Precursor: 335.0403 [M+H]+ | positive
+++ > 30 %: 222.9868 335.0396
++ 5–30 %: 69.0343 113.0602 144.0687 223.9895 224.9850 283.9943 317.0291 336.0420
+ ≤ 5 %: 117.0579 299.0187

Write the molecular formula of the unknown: C15H15BrN2O2. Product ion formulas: 317.0291 C15H14BrN2O+; 222.9868 C9H8BrN2+; 144.0687 C9H8N2+; 113.0602 C6H9O2+; 69.0343 C4H5O+. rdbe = 9. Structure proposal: O=C(CC1CCOC1)Nc1ccc(Br)c2cccnc12. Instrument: Bruker timsTOF Pro 2. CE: 20/40/60 eV combined. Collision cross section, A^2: 162.9.
